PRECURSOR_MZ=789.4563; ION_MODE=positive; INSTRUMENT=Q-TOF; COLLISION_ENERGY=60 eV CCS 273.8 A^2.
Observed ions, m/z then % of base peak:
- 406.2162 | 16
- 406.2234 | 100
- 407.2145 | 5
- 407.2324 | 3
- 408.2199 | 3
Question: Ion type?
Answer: [2M+Na]+
Question: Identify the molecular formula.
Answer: C21H29N5O2
